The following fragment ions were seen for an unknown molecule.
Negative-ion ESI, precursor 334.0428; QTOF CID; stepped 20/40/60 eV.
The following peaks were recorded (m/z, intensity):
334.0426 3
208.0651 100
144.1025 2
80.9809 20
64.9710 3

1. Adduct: [M-H]-
2. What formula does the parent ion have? C12H16NO6S2-
3. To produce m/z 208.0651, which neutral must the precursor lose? C5H2O2S
4. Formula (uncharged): C12H17NO6S2
5. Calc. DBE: 5
6. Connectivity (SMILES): N1(S(=O)(=O)c2cc(C(=O)O)cs2)CCOCC1CCOC
